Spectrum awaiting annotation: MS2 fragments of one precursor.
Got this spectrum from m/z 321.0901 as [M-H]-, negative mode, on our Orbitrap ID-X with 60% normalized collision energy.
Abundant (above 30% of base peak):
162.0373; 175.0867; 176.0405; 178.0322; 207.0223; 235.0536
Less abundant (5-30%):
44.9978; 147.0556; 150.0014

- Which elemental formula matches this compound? C15H18N2O4S
- In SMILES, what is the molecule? CNC(=O)c1c(NC(=O)C2=COCCO2)sc2c1CCCC2
